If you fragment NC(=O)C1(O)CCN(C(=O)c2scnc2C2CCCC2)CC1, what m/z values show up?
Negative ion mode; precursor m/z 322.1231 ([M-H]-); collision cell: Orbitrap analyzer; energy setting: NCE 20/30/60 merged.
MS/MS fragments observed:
No. | ProductMz | I | Annotation
:-: | :-: | :-: | :-:
1 | 322.122 | 999 | C15H20N3O3S-
2 | 41.998 | 573 | CNO-
3 | 125.042 | 401 | 
4 | 195.059 | 379 | C9H11N2OS-
